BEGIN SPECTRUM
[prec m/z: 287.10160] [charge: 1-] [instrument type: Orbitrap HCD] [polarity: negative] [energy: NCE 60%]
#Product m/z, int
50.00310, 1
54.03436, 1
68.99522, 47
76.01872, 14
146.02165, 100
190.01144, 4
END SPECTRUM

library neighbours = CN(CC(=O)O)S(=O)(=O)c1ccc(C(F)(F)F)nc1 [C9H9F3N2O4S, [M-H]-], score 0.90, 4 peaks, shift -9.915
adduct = [M-H]-
formula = C13H15F3N2O2
precursor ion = C13H14F3N2O2-
smiles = O=C(NCC1CCCOC1)c1ccc(C(F)(F)F)nc1
